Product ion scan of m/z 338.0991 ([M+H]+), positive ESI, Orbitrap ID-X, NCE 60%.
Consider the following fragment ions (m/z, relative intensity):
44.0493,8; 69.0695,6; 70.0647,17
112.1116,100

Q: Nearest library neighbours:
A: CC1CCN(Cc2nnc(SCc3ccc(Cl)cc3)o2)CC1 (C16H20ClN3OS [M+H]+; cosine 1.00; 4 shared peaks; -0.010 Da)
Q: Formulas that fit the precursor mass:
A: C15H19N3O2S2 (-0.1 ppm), C15H16F5NS (-1.6 ppm), C23H12FNO (+4.5 ppm), C12H17F6NOS (-5.0 ppm); 44 CHNOPSFCl formulas within 5 ppm
Q: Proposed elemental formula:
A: C15H19N3O2S2
Q: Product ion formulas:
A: 112.1116 C7H14N+; 70.0647 C4H8N+; 44.0493 C2H6N+
Q: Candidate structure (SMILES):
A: CC1CCN(Cc2nnc(SCC(=O)c3cccs3)o2)CC1
